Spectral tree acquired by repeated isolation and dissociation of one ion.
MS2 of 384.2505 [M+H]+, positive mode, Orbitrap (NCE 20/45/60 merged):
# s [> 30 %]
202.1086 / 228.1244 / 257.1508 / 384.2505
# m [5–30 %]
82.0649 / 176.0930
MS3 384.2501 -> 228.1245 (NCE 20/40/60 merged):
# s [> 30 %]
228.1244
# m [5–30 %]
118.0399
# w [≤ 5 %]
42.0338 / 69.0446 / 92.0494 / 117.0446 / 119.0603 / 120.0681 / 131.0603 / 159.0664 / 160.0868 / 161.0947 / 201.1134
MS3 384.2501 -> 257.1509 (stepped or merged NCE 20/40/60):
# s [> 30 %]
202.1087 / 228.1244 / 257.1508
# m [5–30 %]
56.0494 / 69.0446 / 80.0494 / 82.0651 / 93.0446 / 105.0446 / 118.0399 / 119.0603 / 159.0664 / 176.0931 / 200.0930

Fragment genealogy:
C20H30N7O+ -(C8H16N2O)-> C12H14N5+
C20H30N7O+ -(C7H13NO)-> C13H17N6+
Formula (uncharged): C20H29N7O
Structure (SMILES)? Cc1nc(N2CCN(CC(=O)N3CCC(C)CC3)CC2)cc(-n2cccn2)n1
What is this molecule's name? 2-{4-[2-methyl-6-(1H-pyrazol-1-yl)pyrimidin-4-yl]piperazin-1-yl}-1-(4-methylpiperidin-1-yl)ethan-1-one
